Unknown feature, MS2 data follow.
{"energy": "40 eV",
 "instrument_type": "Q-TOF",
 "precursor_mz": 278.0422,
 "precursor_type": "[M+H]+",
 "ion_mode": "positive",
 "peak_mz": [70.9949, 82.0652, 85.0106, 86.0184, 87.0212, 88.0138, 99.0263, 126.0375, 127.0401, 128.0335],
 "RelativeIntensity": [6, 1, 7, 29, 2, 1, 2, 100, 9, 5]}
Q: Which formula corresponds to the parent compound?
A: C12H11N3OS2
Q: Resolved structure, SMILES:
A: Cc1nc(Cn2cnc3sccc3c2=O)sc1C
